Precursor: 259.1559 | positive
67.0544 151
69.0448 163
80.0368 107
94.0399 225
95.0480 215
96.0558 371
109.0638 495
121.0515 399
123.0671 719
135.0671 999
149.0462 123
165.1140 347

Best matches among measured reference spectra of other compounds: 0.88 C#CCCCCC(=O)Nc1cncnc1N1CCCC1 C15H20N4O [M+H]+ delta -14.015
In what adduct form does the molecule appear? [M+H]+
Candidate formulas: C14H18N4O (+2.2 ppm), C11H19FN4O2 (-2.2 ppm), C13H22O5 (+7.4 ppm); 10 CHNOPSFCl formulas within 10 ppm
Formula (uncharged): C14H18N4O
Molecular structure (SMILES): O=C(Nc1cncnc1N1CCCC1)C1CC=CC1
Instrument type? Bruker timsTOF Pro 2
Which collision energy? 60 eV
Collision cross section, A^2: 161.2
